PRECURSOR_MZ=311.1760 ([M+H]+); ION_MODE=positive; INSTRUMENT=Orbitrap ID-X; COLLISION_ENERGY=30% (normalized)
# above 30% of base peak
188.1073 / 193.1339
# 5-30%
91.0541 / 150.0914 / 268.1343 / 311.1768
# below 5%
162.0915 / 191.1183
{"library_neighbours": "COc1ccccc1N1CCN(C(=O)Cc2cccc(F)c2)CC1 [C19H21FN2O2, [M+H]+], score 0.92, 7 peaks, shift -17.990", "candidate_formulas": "C13H28Cl2N4 (-1.2 ppm), C19H22N2O2 (+1.9 ppm), C9H20F2N8O2 (+3.2 ppm), C17H27O3P (-3.4 ppm), C16H26ClF3 (+3.9 ppm); 14 CHNOPSFCl formulas within 5 ppm", "formula": "C19H22N2O2", "rdbe": "10", "groups": "amide, methoxy, aniline nitrogen, benzene ring, piperazine", "smiles": "COc1ccccc1N1CCN(C(=O)Cc2ccccc2)CC1", "name": "PTGR2-IN-1"}
